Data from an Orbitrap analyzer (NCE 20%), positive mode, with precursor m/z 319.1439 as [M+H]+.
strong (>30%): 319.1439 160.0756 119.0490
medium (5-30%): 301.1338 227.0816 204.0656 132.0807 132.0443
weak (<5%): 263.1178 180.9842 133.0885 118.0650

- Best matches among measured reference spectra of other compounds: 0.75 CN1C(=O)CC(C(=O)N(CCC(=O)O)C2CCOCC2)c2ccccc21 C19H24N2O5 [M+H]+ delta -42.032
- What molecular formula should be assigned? C20H18N2O2
- What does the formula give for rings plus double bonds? 13
- Annotated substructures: amide; benzene ring
- What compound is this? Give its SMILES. c1c(C(=O)N2CCCc3ccccc32)noc1-c1ccc(C)cc1
- Identify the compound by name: 1-{[5-(4-methylphenyl)-3-isoxazolyl]carbonyl}-1,2,3,4-tetrahydroquinoline
